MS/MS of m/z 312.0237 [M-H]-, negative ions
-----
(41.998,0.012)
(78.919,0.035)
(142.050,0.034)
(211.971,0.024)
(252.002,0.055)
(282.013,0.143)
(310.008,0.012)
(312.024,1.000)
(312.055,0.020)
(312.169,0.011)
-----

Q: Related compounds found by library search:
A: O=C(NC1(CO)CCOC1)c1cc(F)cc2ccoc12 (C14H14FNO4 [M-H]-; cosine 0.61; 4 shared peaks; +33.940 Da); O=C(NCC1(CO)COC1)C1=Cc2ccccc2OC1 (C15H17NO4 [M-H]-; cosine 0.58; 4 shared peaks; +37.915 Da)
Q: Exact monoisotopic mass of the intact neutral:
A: 313.0314
Q: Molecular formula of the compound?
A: C13H16BrNO3
Q: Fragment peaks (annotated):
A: 282.013 C12H13BrNO2-; 252.002 C11H11BrNO-; 142.050 C6H8NO3-; 78.919 Br-
Q: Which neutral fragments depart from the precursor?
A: CH2O (formaldehyde) to 282.013
Q: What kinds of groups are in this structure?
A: amide, alcohol, benzene ring, aryl bromide
Q: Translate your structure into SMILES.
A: Cc1c(Br)cccc1C(=O)NC1(CO)CCOC1
Q: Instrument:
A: Orbitrap ID-X
Q: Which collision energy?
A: NCE 20%
